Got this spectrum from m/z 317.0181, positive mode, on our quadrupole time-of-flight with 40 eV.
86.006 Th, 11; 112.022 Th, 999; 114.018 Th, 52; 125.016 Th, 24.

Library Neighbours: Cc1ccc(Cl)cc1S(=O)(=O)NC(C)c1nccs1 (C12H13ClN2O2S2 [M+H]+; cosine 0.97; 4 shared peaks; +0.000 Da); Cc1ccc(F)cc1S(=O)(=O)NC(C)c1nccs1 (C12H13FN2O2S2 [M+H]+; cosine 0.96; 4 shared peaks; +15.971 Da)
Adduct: [M+H]+
Formula: C12H13ClN2O2S2
Fragments: 112.022 C5H6NS+
Diagnostic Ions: 125.016 = chlorobenzyl
Smiles: c1ccc(C)c(S(=O)(=O)NC(C)c2nccs2)c1Cl
